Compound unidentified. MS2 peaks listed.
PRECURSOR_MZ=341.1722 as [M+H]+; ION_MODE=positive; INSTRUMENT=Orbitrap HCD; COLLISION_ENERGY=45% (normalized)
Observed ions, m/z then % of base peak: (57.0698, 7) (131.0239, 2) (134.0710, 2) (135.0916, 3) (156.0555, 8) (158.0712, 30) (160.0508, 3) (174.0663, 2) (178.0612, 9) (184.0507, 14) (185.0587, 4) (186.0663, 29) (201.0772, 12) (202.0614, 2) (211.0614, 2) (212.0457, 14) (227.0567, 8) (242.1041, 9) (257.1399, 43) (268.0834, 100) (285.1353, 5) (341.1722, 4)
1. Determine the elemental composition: C17H20N6O2
2. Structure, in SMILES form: CCCCNC(=O)c1cnn(-c2cc(-c3nc(C)no3)ccn2)c1C
3. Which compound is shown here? N-BUTYL-5-METHYL-1-[4-(3-METHYL-1,2,4-OXADIAZOL-5-YL)PYRIDIN-2-YL]-1H-PYRAZOLE-4-CARBOXAMIDE
